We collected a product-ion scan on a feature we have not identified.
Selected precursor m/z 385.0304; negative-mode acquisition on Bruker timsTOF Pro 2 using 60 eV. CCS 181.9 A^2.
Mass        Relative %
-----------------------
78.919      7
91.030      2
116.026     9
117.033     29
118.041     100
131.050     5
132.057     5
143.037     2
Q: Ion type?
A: [M-H]-
Q: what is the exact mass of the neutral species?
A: 386.0378
Q: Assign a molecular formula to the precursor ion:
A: C17H14BrN4O2-
Q: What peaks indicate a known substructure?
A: 78.919 = bromide
Q: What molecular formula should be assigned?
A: C17H15BrN4O2
Q: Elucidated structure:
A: O=C(c1ccc2nc[nH]c2n1)N1CCOC(c2cccc(Br)c2)C1
